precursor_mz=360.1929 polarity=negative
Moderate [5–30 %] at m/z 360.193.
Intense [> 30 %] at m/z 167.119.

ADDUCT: [M-H]-
NEUTRAL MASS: 361.2002
FORMULA: C19H27N3O4
PRECURSOR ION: C19H26N3O4-
FRAGMENTS: 167.119 C9H15N2O-
SMILES: CCOc1cc(NC(=O)N2CCC(NC(=O)C3CC3)CC2)ccc1OC
INSTRUMENT: Orbitrap ID-X
COLLISION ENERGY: NCE 20
